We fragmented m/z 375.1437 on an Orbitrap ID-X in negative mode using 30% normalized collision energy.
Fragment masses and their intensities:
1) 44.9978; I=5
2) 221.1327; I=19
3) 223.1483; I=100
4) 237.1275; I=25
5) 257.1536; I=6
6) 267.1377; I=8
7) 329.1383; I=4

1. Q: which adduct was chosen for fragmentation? [M+HCOO]-
2. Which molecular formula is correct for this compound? C19H22O5
3. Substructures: carboxylic acid, lactone, alcohol
4. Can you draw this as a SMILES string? C(=O)(O)C1C2C(=CC3OC(=O)C2(C)C3O)C2CCC3CC21CC3=C
5. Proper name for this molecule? 13-Deoxy-Isogibberellic acid
6. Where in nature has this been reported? Spinacia oleracea
